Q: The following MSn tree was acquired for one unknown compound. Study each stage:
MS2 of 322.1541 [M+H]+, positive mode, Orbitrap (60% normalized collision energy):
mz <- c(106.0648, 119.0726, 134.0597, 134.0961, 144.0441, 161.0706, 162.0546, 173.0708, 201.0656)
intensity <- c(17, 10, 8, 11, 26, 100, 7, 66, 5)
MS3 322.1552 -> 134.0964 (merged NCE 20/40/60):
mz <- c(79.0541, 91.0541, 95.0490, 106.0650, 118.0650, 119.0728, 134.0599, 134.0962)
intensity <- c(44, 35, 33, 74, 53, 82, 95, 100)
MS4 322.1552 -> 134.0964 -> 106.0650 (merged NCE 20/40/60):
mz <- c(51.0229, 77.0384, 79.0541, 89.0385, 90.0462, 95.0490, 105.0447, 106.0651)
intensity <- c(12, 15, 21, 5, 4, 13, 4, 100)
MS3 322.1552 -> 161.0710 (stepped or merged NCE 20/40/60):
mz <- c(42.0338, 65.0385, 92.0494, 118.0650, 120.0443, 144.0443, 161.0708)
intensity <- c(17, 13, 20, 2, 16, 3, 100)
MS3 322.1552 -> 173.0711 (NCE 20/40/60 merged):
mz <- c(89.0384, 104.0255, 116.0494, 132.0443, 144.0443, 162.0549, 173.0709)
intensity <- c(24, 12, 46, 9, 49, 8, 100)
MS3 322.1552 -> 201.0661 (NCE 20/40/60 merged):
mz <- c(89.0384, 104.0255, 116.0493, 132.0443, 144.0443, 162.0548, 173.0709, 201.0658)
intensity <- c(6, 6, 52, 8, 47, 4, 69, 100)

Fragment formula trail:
C19H20N3O2+ -(C10H8N2O2)-> C9H12N+ -(C2H4)-> C7H8N+
C19H20N3O2+ -(C10H11NO)-> C9H9N2O+
C19H20N3O2+ -(C9H11NO)-> C10H9N2O+
C19H20N3O2+ -(C8H11N)-> C11H9N2O2+
1. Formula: C19H19N3O2
2. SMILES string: CCc1ccccc1NC(=O)COc1nc(C)nc2ccccc12
